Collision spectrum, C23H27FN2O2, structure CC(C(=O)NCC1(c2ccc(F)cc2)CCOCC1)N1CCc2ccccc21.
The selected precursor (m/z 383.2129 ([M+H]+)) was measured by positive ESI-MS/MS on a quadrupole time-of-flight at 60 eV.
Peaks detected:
ABUNDANT (>30%): 146.0973. LESS ABUNDANT (5-30%): 105.0705, 117.0581, 118.0657 [C8H8N+], 130.0657 [C9H8N+], 131.0735 [C9H9N+]. LOW ABUNDANCE (<5%): 79.0544 [C6H7+], 144.0815.
